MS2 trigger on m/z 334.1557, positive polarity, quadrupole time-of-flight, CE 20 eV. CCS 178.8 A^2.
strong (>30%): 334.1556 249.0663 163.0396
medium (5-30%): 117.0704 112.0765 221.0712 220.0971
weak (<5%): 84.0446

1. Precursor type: [M+H]+
2. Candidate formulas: C11H21FN7O2P (+1.8 ppm), C20H19N3O2 (+2.1 ppm), C10H25FN3O6P (+5.8 ppm), C9H21F2N5O6 (+7.3 ppm), C18H18F3N3 (+9.4 ppm); 48 CHNOPSFCl formulas within 10 ppm
3. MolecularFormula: C20H19N3O2
4. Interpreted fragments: 249.0663 C15H9N2O2+, 221.0712 C14H9N2O+, 112.0765 C6H10NO+
5. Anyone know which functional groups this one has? amide; benzene ring
6. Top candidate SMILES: c1(C(=O)N(CC)C2CC2)nn(-c2ccccc2)c(=O)c2ccccc12
